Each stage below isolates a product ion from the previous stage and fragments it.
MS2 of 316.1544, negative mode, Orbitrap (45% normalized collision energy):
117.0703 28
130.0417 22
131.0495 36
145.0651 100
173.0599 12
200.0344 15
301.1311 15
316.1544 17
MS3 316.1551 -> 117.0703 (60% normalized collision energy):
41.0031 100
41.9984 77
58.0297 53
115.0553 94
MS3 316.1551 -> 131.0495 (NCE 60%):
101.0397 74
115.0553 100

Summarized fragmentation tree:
C18H22NO4- -(C9H13NO4)-> C9H9-
C18H22NO4- -(C9H15NO3)-> C9H7O-
- The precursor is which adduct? [M-H]-
- Empirical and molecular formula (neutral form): C18H23NO4
- Putative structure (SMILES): CC(=O)C1=C(O)C(=O)N(CCCOC(C)C)C1c1ccccc1
- What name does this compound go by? 4-acetyl-3-hydroxy-1-(3-isopropoxypropyl)-5-phenyl-1,5-dihydro-2H-pyrrol-2-one
